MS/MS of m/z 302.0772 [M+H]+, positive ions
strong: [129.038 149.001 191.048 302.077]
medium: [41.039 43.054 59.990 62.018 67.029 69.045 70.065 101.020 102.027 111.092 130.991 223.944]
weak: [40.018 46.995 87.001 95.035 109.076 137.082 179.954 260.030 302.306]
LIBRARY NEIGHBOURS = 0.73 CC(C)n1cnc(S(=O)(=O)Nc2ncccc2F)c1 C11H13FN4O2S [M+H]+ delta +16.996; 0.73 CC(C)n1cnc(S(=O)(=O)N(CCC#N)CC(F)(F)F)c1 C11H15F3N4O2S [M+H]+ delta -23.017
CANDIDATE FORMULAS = C12H13F2N3O2S (+0.9 ppm), C11H15ClF3NO3 (+2.2 ppm), C9H12ClN7O3 (+3.0 ppm), C15H7N7O (-4.3 ppm); 22 CHNOPSFCl formulas within 5 ppm
FORMULA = C12H13F2N3O2S
FRAGMENTS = 130.991 C3H3N2O2S+, 111.092 C6H11N2+, 67.029 C3H3N2+
SMILES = c1nc(S(=O)(=O)Nc2ccc(F)c(F)c2)cn1C(C)C
INSTRUMENT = Orbitrap ID-X, MSn scans merged into one pseudo-MS2
COLLISION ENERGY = NCE 20/30/40/60 merged
